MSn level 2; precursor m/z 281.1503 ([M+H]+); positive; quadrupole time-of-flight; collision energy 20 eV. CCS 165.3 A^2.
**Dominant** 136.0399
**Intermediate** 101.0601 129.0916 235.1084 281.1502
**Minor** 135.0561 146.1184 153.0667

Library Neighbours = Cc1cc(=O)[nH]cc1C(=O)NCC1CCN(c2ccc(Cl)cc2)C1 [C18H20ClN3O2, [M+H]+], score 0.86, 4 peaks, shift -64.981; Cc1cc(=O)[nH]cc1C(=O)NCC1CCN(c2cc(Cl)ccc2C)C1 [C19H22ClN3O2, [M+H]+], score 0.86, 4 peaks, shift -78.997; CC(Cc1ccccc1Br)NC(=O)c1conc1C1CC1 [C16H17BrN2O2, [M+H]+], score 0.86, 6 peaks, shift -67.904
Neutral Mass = 280.1423
Formula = C14H20N2O4
Fragments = 235.1084 C12H15N2O3+; 136.0399 C7H6NO2+; 129.0916 C7H13O2+
Smiles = CCOC(=O)CCC(C)NC(=O)c1ccc(C)[nH]c1=O
